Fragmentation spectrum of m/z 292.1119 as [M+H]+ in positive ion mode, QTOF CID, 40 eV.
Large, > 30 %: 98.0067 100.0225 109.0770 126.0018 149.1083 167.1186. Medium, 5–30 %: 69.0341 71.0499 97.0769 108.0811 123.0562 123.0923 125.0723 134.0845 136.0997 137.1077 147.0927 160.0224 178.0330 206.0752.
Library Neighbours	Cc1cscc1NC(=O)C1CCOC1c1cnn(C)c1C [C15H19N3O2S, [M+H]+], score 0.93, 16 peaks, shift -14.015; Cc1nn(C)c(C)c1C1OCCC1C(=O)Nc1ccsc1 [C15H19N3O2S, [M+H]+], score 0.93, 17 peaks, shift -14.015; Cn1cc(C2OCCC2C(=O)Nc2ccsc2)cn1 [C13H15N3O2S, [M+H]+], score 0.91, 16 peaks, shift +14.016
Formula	C14H17N3O2S
Fragments	167.1186 C9H15N2O+; 149.1083 C9H13N2+; 126.0018 C5H4NOS+; 100.0225 C4H6NS+; 98.0067 C4H4NS+
Groups	amide; thiophene; pyrazole
Smiles	c1sccc1NC(=O)C1CCOC1c1cnn(C)c1C
Name	(2S,3S)-2-(1,5-dimethyl-1H-pyrazol-4-yl)-N-(thiophen-3-yl)oxolane-3-carboxamide
